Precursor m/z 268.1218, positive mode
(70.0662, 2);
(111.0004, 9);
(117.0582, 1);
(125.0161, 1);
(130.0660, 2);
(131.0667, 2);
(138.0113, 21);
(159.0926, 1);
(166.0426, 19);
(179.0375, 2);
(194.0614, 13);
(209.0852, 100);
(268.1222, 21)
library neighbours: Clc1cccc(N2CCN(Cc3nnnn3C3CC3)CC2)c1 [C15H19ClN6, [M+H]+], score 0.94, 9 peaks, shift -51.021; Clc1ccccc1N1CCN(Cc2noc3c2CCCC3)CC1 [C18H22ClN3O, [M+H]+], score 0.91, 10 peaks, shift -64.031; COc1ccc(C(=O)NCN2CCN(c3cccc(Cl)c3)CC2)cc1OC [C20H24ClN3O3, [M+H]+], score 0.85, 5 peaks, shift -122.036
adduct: [M+H]+
formula: C13H18ClN3O
smiles: NC(=O)CCN1CCN(c2ccccc2Cl)CC1
name: 3-[4-(2-chlorophenyl)piperazin-1-yl]propanamide
instrument: Bruker timsTOF Pro 2
collision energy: stepped 20/40/60 eV
ccs: 161.7
